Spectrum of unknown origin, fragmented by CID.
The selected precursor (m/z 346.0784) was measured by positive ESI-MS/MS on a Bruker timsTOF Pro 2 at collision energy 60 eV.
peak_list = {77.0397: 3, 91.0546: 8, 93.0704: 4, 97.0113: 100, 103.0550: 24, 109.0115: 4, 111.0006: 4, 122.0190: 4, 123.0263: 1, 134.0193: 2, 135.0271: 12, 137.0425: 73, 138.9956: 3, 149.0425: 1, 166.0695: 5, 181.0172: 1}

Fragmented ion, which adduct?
[M+H]+
Suggest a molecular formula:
C17H16ClN3OS
Propose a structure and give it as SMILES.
Clc1ccc(-c2nnc(CN3CCCC3c3ccsc3)o2)cc1
